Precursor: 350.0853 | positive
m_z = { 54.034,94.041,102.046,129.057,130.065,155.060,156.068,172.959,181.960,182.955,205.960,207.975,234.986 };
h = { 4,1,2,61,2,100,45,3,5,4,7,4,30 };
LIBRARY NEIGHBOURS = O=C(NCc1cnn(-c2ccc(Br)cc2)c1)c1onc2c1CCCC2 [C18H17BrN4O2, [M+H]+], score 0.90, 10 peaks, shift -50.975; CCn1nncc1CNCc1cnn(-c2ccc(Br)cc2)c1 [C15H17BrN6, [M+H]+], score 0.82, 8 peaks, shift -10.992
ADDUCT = [M+H]+
NEUTRAL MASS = 349.0790
FORMULA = C16H20BrN3O
SMILES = CCC1CN(Cc2cnn(-c3ccc(Br)cc3)c2)CC1O
INSTRUMENT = Orbitrap ID-X
COLLISION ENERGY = 60% (normalized)
